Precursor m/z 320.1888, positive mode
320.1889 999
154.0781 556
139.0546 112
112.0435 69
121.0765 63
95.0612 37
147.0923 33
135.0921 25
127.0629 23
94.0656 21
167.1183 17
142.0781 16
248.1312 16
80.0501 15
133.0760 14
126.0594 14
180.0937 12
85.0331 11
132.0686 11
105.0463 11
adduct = [M+H]+
formula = C16H22FN5O
precursor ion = C16H23FN5O+
fragments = 154.0781 C7H9FN3+, 121.0765 C7H9N2+, 112.0435 C5H5FN2+
smiles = CCc1ncnc(N2CC(COC)C(c3cnn(C)c3)C2)c1F
instrument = Bruker timsTOF Pro 2
collision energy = stepped 20/40/60 eV
ccs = 179.9
